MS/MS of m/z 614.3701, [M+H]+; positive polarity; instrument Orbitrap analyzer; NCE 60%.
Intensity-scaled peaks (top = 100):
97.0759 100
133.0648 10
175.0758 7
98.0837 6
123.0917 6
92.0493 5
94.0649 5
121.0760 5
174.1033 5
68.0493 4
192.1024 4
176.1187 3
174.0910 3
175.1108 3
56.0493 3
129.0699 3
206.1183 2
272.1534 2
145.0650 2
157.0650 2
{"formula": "C36H47N5O4", "groups": "amide, alcohol, tertiary amine, benzene ring, pyridine, piperazine", "smiles": "CC(C)(C)NC(=O)C1CN(Cc2cccnc2)CCN1CC(O)CC(Cc1ccccc1)C(=O)NC1c2ccccc2CC1O", "name": "indinavir"}
